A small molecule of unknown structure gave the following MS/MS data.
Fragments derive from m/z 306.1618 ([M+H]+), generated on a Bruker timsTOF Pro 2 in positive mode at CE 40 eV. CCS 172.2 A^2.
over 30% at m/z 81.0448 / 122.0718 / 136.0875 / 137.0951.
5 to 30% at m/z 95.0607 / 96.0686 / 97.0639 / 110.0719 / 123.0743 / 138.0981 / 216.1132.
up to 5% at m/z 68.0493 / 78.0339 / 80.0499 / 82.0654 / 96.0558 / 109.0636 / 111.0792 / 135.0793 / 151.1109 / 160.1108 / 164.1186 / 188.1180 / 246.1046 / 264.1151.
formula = C16H20FN3O2
smiles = CC(C)Oc1cc(F)ccc1OCc1nnc(C2CC2)n1C
